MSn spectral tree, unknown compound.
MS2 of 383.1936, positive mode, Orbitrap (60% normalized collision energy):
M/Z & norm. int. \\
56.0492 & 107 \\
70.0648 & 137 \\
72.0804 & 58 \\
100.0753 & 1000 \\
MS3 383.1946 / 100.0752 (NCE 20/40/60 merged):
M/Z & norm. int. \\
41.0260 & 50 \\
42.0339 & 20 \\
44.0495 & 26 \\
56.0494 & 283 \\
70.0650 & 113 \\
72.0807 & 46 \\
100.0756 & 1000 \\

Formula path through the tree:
C18H23N8O2+, minus C13H13N7O gives C5H10NO+
- Which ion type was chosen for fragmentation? [M+H]+
- Proposed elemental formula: C18H22N8O2
- What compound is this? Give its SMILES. O=C(CN1CCOCC1)N1CCN(c2nc3ccccc3n3nnnc23)CC1
